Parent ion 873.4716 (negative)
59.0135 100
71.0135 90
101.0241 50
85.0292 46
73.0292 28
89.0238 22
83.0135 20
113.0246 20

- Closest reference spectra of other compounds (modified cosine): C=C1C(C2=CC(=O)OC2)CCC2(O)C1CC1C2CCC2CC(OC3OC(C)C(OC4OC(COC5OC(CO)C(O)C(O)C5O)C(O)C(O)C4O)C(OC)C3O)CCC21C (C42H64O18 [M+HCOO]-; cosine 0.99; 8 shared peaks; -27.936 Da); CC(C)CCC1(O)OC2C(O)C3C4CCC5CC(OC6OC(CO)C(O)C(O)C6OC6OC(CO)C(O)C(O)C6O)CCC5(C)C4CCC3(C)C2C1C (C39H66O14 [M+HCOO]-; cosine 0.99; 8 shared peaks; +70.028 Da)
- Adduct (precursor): [M-H]-
- What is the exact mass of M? 874.4773
- what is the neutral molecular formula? C40H74O20
- Assign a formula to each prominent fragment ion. 113.0246 C5H5O3-, 101.0241 C4H5O3-, 89.0238 C3H5O3-, 85.0292 C4H5O2-, 83.0135 C4H3O2-, 73.0292 C3H5O2-, 71.0135 C3H3O2-, 59.0135 C2H3O2-
- functional_groups: carboxylic acid, alcohol, glycoside, long alkyl chain
- Compound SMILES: CC(CCCCCC(CCCCCCCCCCCC(CC(=O)O)OC1OC(CO)C(O)C(O)C1O)OC1OC(CO)C(O)C(O)C1O)OC1OC(CO)C(O)C(O)C1O
- Instrument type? Orbitrap ID-X
- Collision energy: 60% (normalized)
